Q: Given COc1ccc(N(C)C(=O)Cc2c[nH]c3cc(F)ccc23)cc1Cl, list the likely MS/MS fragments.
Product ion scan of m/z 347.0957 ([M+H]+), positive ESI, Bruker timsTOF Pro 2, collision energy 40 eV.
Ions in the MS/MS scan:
128.051[2]; 148.057[100] C9H7FN+; 155.014[3];
157.030[7] C10H5O2+; 170.037[19]; 172.053[4] C8H11ClNO+
